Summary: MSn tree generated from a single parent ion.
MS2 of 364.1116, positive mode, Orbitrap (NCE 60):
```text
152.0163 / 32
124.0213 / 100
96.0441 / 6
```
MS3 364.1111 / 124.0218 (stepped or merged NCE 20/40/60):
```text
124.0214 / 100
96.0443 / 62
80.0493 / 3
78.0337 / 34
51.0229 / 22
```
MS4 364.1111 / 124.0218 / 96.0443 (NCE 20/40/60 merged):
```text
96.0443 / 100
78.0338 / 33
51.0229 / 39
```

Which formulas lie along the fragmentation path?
C20H18N3O2S+, minus C14H12N2O2 gives C6H6NS+
PRECURSOR_TYPE: [M+H]+
Chemical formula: C20H17N3O2S
Structure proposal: O=C(CSc1ccccn1)NN=Cc1cccc(Oc2ccccc2)c1
Molecule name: N'-(3-phenoxybenzylidene)-2-(2-pyridinylsulfanyl)acetohydrazide
